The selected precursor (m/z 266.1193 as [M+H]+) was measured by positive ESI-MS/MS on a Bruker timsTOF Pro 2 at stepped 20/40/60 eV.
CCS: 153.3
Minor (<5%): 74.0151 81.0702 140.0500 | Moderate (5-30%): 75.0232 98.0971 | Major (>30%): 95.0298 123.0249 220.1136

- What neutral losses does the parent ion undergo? CH2O2 (formic acid (or H2O + CO)) to 220.1136
- Which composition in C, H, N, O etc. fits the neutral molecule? C14H16FNO3
- Please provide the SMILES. O=C(NC1(C(=O)O)CCCCC1)c1ccccc1F
